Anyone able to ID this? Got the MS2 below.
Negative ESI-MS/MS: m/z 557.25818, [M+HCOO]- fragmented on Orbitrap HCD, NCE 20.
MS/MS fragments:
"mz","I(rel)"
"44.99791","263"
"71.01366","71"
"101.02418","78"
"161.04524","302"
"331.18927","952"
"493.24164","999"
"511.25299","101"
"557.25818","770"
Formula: C26H40O10
Smiles: C=C1CCC2C(C)(CO)C(OC3OC(CO)C(O)C(O)C3O)CCC2(C)C1CC=C1C(=O)OCC1O
Name: 3-O-beta-D-Glucopyranosylandrographolide
